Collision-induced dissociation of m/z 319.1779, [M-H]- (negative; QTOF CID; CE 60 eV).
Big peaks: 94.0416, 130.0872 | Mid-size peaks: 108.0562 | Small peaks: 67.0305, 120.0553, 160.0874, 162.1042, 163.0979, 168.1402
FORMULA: C16H24N4O3
FRAGMENTS: 130.0872 C6H12NO2-, 120.0553 C6H6N3-, 108.0562 C5H6N3-, 94.0416 C4H4N3-
RDBE: 7
GROUPS: carboxylic acid, amide, piperidine
SMILES: CC(C)CC(NC(=O)C1CCN(c2cnccn2)CC1)C(=O)O
